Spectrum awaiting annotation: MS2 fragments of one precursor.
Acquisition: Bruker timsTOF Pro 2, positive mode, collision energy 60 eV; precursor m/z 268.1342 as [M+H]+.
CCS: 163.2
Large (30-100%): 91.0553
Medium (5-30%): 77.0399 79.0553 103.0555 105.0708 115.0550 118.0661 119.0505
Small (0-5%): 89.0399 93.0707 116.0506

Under [M+H]+, neutral M equals 268.1342 - 1.0073 = 267.1269 Da.
formula_candidates=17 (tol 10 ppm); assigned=C17H17NO2; error=+3.7 ppm; rdbe=10
Main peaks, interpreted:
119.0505 C8H7O+, loss of C9H11NO
118.0661 C8H8N+, loss of C9H10O2
115.0550 C9H7+, loss of C8H11NO2
105.0708 C8H9+, loss of C9H9NO2
103.0555 C8H7+, loss of C9H11NO2
91.0553 C7H7+, loss of C10H11NO2
79.0553 C6H7+, loss of C11H11NO2
77.0399 C6H5+, loss of C11H13NO2; phenyl
Matched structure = 4-methyl-N-(3-phenyloxetan-3-yl)benzamide, C17H17NO2, Cc1ccc(C(=O)NC2(c3ccccc3)COC2)cc1
